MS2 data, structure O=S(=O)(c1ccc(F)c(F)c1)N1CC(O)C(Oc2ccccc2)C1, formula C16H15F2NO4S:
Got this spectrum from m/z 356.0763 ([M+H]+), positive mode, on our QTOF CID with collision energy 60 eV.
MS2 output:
- 63.0235   4
- 68.0498   4
- 77.0388   6
- 79.0542   2
- 91.0542   5
- 95.0494   3
- 105.0698   3
- 113.0199   100
- 115.0543   11
- 117.0710   3
- 127.0552   5
- 131.0498   4
- 141.0264   15
- 160.0779   4
CCS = 172.8
